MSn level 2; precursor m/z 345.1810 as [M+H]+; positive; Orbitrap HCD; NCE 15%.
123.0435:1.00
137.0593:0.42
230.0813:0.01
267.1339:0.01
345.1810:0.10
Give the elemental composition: C19H24N2O4. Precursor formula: C19H25N2O4+. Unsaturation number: 9. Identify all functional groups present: amide; piperazine; furan. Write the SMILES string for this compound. CCCc1occc1C(=O)N1CCN(C(=O)c2cc(C)oc2C)CC1.
